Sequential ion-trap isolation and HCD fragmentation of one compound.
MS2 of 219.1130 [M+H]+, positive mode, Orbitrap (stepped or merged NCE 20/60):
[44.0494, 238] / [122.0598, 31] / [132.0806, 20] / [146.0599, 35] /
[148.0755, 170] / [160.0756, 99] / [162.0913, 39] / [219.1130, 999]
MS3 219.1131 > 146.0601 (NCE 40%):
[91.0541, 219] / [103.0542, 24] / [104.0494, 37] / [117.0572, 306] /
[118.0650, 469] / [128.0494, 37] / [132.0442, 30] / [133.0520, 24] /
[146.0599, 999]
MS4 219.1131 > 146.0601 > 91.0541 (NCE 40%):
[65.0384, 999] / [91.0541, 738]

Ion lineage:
C12H15N2O2+ -(C3H7NO)-> C9H8NO+ -(C2HNO)-> C7H7+
Formula: C12H14N2O2
Smiles: O=CN1CC2CC(C1)c1cccc(=O)n1C2
Name: N-Formylcytisine
Main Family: Fabaceae
